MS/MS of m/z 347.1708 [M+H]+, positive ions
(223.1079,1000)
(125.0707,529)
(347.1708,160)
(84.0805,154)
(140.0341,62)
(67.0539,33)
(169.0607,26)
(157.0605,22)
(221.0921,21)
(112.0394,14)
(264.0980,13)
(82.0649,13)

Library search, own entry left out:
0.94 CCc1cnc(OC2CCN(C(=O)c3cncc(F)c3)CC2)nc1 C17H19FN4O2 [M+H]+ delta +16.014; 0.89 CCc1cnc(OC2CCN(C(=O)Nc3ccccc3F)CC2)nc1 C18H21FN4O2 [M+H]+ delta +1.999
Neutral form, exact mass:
346.1641
Top-ranked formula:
C17H22N4O4
Annotate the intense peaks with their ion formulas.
223.1079 C11H15N2O3+, 140.0341 C6H6NO3+, 125.0707 C6H9N2O+, 84.0805 C5H10N+, 67.0539 C5H7+
Structure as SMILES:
CCc1cnc(OC2CCN(C(=O)CN3C(=O)CCC3=O)CC2)nc1
MS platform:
Orbitrap ID-X
Collision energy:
NCE 20
